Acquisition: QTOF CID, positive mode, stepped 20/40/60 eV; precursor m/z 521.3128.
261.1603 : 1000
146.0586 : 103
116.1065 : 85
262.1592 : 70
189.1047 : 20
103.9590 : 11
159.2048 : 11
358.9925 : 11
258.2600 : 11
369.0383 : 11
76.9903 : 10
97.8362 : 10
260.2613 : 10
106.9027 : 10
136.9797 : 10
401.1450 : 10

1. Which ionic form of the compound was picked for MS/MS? [2M+H]+
2. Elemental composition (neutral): C15H20N2O2
3. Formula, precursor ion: C30H41N4O4+
4. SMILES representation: C1C(C(=O)NC2CC(O)C2(C)C)C1c1cccnc1
